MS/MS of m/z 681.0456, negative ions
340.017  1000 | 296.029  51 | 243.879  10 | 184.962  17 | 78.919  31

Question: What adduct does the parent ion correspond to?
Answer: [2M-H]-
Question: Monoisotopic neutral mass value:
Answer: 341.0263
Question: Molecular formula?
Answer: C14H16BrNO4
Question: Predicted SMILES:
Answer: COc1cc(Br)ccc1C(=O)N1CCCC(C(=O)O)C1
Question: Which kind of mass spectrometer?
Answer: Bruker timsTOF Pro 2
Question: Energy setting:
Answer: stepped 20/40/60 eV
Question: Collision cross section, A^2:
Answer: 223.5
